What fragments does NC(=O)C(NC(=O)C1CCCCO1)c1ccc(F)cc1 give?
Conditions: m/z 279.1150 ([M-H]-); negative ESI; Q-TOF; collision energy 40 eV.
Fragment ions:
81.035|28 C5H5O-
83.051|18 C5H7O-
95.030|100 C6H4F-
109.045|5 C7H6F-
149.026|7 C8H5O3-
206.094|8
236.113|7
Collision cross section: 165.0
